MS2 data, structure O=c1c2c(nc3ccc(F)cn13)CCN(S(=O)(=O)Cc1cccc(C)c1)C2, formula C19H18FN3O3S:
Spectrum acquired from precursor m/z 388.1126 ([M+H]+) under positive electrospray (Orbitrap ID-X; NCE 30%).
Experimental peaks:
105.0697	999
191.0614	579
192.0693	97
218.0725	268
219.0803	80
266.0394	385
324.1508	117
388.1124	483
